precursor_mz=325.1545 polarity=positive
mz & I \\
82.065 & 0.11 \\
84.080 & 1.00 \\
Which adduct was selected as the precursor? [M+H]+. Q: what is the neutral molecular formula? C14H21ClN6O. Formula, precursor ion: C14H22ClN6O+. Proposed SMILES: CN1CCCC1C(=O)N1CCN(c2ncnc(N)c2Cl)CC1. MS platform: Bruker timsTOF Pro 2. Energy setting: 60 eV. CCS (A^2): 175.7.
